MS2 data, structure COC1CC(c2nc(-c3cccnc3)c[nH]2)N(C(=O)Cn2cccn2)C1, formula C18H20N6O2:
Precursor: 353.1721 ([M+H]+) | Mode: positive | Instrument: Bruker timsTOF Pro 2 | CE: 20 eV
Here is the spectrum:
353.1725 100 C18H21N6O2+
196.0878 73 C12H10N3+
321.1469 12 C17H17N6O+
182.0934 6 C8H12N3O2+
172.0877 6 C10H10N3+
285.1361 6 C15H17N4O2+
245.1405 3 C13H17N4O+
208.1084 2 C10H14N3O2+
CCS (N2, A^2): 179.3
